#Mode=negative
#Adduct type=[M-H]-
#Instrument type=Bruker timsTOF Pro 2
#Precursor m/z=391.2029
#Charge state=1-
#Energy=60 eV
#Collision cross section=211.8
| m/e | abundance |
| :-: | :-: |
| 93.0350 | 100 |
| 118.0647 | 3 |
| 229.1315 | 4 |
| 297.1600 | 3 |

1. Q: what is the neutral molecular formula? C24H28N2O3
2. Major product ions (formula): 118.0647 C8H8N-, 93.0350 C6H5O-
3. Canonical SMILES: c1ccccc1OCc1ccc(CNC(=O)C2CCN(C(=O)C3CC3)CC2)cc1
4. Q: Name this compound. 1-cyclopropanecarbonyl-N-{[4-(phenoxymethyl)phenyl]methyl}piperidine-4-carboxamide
